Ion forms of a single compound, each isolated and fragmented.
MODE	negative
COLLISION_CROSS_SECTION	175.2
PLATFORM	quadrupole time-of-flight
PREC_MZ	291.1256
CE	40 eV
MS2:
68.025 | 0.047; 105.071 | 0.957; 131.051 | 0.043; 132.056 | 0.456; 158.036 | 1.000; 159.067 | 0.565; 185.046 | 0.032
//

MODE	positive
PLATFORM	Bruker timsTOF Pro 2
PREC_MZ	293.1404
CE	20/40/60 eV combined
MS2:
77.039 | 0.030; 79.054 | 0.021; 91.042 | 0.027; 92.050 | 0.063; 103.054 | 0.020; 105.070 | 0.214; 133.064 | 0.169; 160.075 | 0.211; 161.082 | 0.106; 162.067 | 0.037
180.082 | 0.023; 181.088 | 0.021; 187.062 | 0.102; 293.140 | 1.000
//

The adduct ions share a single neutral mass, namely 292.1329 from 291.1256 as [M-H]-, 292.1331 from 293.1404 as [M+H]+.
1. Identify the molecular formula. C17H16N4O
2. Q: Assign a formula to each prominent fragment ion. from the [M-H]- precursor, 185.046 C9H5N4O-; 159.067 C8H7N4-; 131.051 C9H7O-; 105.071 C8H9-; 68.025 C2H2N3-
3. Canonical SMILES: Cc1ccccc1CC(=O)Nc1cccc(-n2cnnc2)c1
